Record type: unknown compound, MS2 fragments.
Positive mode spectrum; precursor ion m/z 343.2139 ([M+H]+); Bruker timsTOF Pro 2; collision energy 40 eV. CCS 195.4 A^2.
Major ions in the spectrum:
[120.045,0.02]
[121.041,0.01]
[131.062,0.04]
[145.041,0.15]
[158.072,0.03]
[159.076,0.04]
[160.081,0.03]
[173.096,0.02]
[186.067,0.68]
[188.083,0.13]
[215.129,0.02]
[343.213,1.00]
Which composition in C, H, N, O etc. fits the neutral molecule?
C19H26N4O2
Identify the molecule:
7-tert-butyl-4-[5-methyl-1-(pyridin-4-yl)-1H-pyrazole-4-carbonyl]-1,4-oxazepane
Structural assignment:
Cc1c(C(=O)N2CCOC(C(C)(C)C)CC2)cnn1-c1ccncc1
